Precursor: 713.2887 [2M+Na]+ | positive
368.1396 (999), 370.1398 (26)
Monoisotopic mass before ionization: 345.1489. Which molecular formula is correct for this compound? C18H20FN3O3. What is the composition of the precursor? C36H40F2N6NaO6+. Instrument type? Bruker timsTOF Pro 2. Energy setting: 20 eV. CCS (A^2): 255.6.
